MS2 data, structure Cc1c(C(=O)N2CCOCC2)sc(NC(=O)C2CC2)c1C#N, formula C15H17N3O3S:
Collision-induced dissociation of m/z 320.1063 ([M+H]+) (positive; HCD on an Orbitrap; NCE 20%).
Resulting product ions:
strong (>30%): 233.038 [C11H9N2O2S+]
medium (5-30%): 320.106 [C15H18N3O3S+] 165.012 [C7H5N2OS+] 114.055 [C5H8NO2+]
weak (<5%): 69.034 [C4H5O+] 88.076 [C4H10NO+]
